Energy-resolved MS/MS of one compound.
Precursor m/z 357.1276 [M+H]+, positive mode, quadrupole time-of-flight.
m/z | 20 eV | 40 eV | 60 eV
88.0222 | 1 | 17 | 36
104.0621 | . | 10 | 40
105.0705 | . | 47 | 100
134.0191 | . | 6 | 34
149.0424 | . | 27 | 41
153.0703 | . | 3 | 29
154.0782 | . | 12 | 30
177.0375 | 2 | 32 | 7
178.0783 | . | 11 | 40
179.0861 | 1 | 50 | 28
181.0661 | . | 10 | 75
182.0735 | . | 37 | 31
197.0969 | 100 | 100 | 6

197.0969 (C14H13O+) rules the low-energy spectrum, and 105.0705 (C8H9+) rules the high-energy one.
For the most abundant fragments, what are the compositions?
197.0969 C14H13O+; 182.0735 C13H10O+; 181.0661 C13H9O+; 179.0861 C14H11+; 178.0783 C14H10+; 154.0782 C12H10+; 153.0703 C12H9+; 105.0705 C8H9+
What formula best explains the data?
C19H20N2O3S
Inferred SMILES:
O=C(CN1CSCC1=O)NCc1cccc(COc2ccccc2)c1
